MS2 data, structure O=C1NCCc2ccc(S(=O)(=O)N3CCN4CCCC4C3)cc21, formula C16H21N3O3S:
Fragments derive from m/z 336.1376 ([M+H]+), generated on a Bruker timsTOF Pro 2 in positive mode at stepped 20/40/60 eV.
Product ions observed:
big peaks, above 30% of base peak:
84.0812, 336.1382
mid-size peaks, 5-30%:
81.0577, 82.0654, 125.1077
small peaks, below 5%:
96.0811, 97.0764
Ion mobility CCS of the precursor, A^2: 171.9
